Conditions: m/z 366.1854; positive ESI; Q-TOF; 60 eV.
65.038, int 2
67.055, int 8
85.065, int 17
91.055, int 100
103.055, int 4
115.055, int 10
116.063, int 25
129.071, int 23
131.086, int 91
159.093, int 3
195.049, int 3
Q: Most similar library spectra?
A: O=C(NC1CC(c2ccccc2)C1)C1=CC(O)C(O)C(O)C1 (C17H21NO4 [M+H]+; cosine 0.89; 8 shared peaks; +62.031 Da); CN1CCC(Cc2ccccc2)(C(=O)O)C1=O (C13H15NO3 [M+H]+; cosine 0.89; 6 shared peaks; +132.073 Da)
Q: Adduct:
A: [M+NH4]+
Q: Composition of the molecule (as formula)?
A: C18H24N2O3S
Q: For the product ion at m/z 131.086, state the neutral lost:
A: C8H17N3O3S
Q: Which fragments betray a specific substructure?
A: 91.055 = benzyl/tropylium
Q: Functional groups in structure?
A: nitrile; sulfonamide; benzene ring
Q: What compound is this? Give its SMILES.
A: N#CCCN(C1CCOCC1)S(=O)(=O)c1ccc2c(c1)CCCC2
